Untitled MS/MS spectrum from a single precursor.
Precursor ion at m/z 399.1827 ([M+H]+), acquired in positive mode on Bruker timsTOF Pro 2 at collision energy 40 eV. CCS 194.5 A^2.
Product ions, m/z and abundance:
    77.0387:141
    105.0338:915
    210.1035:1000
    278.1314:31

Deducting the [M+H]+ adduct from the precursor gives 399.1827 - 1.0073 = 398.1754 Da.
Formula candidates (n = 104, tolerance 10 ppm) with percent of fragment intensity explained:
C21H23FN4O3 0.0 ppm, 100%
C17H22N10S +1.2 ppm, 100%
C24H22N4O2 +2.9 ppm, 100%
C17H22N10S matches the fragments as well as C24H22N4O2; still, the formula is C24H22N4O2 (+2.9 ppm, RDBE 16).
Product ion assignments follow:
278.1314 C17H16N3O+, loss of C7H7NO
210.1035 C13H12N3+, loss of C11H11NO2
105.0338 C7H5O+, loss of C17H18N4O; benzoyl
77.0387 C6H5+, loss of C18H18N4O2; phenyl
Record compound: N-[2-(1H-1,3-benzodiazol-2-yl)phenyl]-4-(phenylformamido)butanamide [C24H22N4O2] C(=O)(CCCNC(=O)c1ccccc1)Nc1ccccc1-c1nc2ccccc2[nH]1
